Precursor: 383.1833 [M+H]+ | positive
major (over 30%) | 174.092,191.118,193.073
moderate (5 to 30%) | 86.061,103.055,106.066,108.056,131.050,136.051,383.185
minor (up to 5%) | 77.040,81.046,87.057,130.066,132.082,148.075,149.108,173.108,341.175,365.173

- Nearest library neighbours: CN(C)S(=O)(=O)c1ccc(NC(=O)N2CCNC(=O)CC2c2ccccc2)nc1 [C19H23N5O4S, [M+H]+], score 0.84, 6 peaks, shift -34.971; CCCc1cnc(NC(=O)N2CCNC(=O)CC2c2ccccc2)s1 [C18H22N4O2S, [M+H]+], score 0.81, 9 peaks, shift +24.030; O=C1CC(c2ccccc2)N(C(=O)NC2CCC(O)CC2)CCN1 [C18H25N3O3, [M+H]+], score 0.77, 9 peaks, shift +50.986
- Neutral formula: C19H22N6O3
- Precursor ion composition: C19H23N6O3+
- Fragment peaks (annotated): 193.073 C8H9N4O2+; 191.118 C11H15N2O+; 174.092 C11H12NO+; 131.050 C9H7O+; 106.066 C7H8N+; 103.055 C8H7+; 86.061 C4H8NO+
- SMILES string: Cn1c(=O)c2nc(CN3CCNC(=O)CC3c3ccccc3)[nH]c2n(C)c1=O
- Instrument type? Bruker timsTOF Pro 2
- CE: stepped 20/40/60 eV
- Collision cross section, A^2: 184.8
